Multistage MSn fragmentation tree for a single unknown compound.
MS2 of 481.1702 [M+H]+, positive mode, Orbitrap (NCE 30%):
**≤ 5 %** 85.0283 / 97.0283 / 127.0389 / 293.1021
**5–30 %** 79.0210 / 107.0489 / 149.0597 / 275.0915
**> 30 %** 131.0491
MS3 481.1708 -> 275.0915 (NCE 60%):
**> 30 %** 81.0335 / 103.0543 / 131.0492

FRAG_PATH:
C23H29O11+ -(C8H14O6)-> C15H15O5+
- Candidate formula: C23H28O11
- What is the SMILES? COC(=O)C1=CC(O)C(O)C(OC2OC(COC(=O)C=Cc3ccccc3)C(O)C(O)C2O)C1
